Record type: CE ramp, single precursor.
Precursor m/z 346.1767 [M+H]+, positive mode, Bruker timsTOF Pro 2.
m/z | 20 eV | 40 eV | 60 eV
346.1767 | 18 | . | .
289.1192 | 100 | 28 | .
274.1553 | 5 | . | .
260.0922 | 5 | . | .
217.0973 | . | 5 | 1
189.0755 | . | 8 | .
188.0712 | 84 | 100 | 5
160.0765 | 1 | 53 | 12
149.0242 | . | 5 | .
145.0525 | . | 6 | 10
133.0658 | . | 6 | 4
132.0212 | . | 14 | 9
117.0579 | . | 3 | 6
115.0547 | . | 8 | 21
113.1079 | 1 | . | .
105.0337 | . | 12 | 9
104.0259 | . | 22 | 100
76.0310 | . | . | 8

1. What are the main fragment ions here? 289.1192 C15H17N2O4+; 188.0712 C11H10NO2+; 160.0765 C10H10NO+; 105.0337 C7H5O+
2. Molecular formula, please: C18H23N3O4
3. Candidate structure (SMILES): C1CC1NC(=O)c1ccc(C(=O)N2CCN(C(=O)C(C)O)CC2)cc1
